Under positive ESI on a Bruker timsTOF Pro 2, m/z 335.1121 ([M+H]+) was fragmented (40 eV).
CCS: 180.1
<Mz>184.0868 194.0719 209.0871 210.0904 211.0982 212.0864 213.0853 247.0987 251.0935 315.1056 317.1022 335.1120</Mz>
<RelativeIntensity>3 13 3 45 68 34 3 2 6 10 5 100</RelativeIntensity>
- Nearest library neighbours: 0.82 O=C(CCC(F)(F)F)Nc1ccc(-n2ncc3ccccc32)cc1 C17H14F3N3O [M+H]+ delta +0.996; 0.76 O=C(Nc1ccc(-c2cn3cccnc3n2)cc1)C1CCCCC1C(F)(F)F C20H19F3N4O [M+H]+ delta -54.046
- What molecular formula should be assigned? C16H13F3N4O
- PRECURSOR_FORMULA: C16H14F3N4O+
- Assigned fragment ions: 315.1056 C16H13F2N4O+; 251.0935 C14H11N4O+; 211.0982 C12H11N4+
- RDB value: 11
- Annotation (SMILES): C(=O)(CCC(F)(F)F)Nc1ccc2[nH]c(-c3ccccn3)nc2c1
